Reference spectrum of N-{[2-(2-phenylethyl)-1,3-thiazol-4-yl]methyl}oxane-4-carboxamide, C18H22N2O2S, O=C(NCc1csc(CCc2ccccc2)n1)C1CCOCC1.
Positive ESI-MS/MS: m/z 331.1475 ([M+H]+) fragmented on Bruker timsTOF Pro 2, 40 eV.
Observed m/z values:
202.0691 100 = C12H12NS+, 168.0814 11, 85.0647 8 = C5H9O+, 70.9948 7, 169.0884 7, 204.0661 6, 161.0424 4, 132.0805 4, 67.0543 4 = C5H7+, 187.0454 3 = C11H9NS+, 128.0621 2
CCS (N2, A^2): 178.7
